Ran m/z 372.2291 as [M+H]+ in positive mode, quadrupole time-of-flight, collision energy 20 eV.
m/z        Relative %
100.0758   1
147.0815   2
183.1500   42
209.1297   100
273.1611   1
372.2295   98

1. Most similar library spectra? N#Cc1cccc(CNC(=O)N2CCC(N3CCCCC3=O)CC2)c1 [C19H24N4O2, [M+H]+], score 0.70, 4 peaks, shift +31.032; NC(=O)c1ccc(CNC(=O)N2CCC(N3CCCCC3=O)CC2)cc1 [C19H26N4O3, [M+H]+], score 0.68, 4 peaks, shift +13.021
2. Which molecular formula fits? C21H29N3O3
3. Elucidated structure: O=C(NCC1CCOc2ccccc21)N1CCC(N2CCCCC2=O)CC1
